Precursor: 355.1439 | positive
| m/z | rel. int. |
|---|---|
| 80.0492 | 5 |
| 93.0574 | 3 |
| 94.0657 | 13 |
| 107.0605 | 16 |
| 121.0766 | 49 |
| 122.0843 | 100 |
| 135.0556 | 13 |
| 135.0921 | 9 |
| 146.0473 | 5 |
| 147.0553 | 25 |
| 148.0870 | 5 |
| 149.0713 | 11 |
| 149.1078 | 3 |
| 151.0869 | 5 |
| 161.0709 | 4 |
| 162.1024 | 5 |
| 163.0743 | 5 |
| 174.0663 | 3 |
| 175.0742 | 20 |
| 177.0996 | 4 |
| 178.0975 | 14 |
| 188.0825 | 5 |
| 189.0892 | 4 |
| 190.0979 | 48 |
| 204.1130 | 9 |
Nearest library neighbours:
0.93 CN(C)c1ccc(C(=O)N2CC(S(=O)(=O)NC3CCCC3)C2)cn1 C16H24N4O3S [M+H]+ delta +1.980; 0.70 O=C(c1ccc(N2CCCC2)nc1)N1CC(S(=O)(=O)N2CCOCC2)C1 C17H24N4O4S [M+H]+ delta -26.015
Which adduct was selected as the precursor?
[M+H]+
Neutral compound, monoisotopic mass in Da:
354.1362
Which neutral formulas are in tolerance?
C15H22N4O4S (+1.3 ppm), C7H22Cl2F2N10 (-2.2 ppm), C14H24ClFN2O5 (+2.4 ppm), C17H24Cl2N4 (-3.3 ppm), C16H23N2O5P (+6.1 ppm); 76 CHNOPSFCl formulas within 10 ppm
Assigned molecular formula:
C15H22N4O4S
Assign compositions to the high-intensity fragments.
190.0979 C10H12N3O+, 122.0843 C7H10N2+, 121.0766 C7H9N2+
Molecular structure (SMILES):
CN(C)c1ccc(C(=O)N2CC(S(=O)(=O)N3CCOCC3)C2)cn1
Which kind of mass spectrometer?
Bruker timsTOF Pro 2
CE:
60 eV
Collision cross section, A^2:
190.0
